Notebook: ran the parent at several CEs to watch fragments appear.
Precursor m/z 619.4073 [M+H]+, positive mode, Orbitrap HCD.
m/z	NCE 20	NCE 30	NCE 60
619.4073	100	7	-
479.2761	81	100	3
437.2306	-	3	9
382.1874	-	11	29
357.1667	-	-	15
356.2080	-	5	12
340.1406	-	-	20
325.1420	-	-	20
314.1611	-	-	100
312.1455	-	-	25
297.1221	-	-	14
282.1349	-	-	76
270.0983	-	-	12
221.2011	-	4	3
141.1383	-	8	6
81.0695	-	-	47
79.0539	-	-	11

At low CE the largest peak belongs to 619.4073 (C34H51N8O3+); by high CE, 314.1611 (C16H20N5O2+) is largest.
So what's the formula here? C34H50N8O3. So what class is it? Pteridines and derivatives. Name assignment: Volasertib. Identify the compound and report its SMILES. CCC1C(=O)N(C)c2cnc(Nc3ccc(C(=O)NC4CCC(N5CCN(CC6CC6)CC5)CC4)cc3OC)nc2N1C(C)C.
